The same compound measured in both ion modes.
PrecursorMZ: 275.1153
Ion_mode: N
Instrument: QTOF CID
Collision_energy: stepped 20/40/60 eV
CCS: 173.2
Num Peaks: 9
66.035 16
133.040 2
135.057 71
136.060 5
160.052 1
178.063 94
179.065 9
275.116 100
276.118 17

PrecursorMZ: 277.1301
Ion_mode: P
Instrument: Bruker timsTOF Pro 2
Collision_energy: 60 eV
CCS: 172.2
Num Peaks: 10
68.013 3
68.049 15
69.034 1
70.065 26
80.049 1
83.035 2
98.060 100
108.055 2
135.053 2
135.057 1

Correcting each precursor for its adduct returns 276.1226 from 275.1153 as [M-H]-, 276.1228 from 277.1301 as [M+H]+.
{"formula": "C13H16N4O3", "fragments": "from the [M+H]+ precursor, 98.060 C5H8NO+, 70.065 C4H8N+, 68.049 C4H6N+", "smiles": "CN1CC(NC(=O)c2cc(=O)[nH]c(C3CC3)n2)CC1=O", "name": "2-cyclopropyl-N-[(3S)-1-methyl-5-oxopyrrolidin-3-yl]-6-oxo-1,6-dihydropyrimidine-4-carboxamide"}
